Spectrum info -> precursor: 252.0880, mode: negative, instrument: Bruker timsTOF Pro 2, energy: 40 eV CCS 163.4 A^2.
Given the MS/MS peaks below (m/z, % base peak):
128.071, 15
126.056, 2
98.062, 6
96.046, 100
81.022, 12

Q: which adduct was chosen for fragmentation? [M-H]-
Formulas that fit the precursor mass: C12H15NO5 (+1.0 ppm), C13H19NS2 (-2.4 ppm), C10H20FNOS2 (-6.9 ppm); 10 CHNOPSFCl formulas within 10 ppm
What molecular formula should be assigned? C12H15NO5
Proposed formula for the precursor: C12H14NO5-
Suggested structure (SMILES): O=C(CC1CCOC1)NCc1ccc(C(=O)O)o1
